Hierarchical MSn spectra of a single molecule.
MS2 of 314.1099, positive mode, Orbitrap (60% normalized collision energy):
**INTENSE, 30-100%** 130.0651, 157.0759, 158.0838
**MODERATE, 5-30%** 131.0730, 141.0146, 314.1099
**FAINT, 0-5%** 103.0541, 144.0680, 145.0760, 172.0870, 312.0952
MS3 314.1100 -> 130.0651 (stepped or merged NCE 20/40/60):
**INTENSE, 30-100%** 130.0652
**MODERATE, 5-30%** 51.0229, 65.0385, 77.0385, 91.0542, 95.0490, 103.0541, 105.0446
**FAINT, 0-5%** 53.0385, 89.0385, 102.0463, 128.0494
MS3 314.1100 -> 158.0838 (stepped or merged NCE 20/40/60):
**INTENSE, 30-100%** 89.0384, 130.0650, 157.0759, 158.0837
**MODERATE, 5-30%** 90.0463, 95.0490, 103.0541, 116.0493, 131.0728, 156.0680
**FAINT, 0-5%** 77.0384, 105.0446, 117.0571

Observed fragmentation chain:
C17H14F2N3O+ -(C7H4F2NO)-> C10H10N2+
{"adduct": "[M+H]+", "formula": "C17H13F2N3O", "smiles": "O=C(NCc1ccc(-n2ccnc2)cc1)c1ccc(F)c(F)c1", "name": "3,4-DIFLUORO-N-{[4-(1H-IMIDAZOL-1-YL)PHENYL]METHYL}BENZAMIDE"}
